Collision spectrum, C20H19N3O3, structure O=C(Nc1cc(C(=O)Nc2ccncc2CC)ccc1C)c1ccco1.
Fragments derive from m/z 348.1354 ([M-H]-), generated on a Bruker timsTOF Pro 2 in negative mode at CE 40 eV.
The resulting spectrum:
- High [> 30 %]: 280.1090 [C16H14N3O2-]
- Mid [5–30 %]: 132.0456 [C8H6NO-], 262.0982 [C16H12N3O-], 147.0570 [C8H7N2O-]
- Low [≤ 5 %]: 121.0763 [C7H9N2-]
Ion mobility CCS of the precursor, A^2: 198.2
